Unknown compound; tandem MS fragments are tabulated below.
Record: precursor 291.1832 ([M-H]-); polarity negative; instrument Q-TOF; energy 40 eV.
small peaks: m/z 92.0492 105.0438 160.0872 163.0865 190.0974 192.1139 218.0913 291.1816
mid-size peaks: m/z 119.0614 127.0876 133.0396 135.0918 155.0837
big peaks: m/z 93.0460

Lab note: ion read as [M-H]-, so M = 291.1832 + 1.0073 = 292.1905 Da.
Against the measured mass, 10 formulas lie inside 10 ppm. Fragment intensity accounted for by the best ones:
C8H24N10S -0.5 ppm, 82%
C15H24N4O2 +1.9 ppm, 99%
C12H25FN4O3 -2.0 ppm, 13%
C13H29N2O3P -3.8 ppm, 15%
C8H21FN10O +7.2 ppm, 89%
Second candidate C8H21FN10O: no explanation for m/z 155.0837. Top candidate C15H24N4O2: C7H11N2O2-.
C15H24N4O2 accounts for the largest share of fragment intensity and is selected (+1.9 ppm, RDBE 6).
Fragment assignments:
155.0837 C7H11N2O2-, loss of C8H12N2
135.0918 C8H11N2-, loss of C7H12N2O2
133.0396 C7H5N2O-, loss of C8H18N2O
127.0876 C6H11N2O-, loss of C9H12N2O
93.0460 C5H5N2-, loss of C10H18N2O2
Answer: N-(2-methylpropyl)-2-({2-[(propan-2-yl)amino]pyridin-3-yl}formamido)acetamide; C15H24N4O2; CC(C)CNC(=O)CNC(=O)c1cccnc1NC(C)C
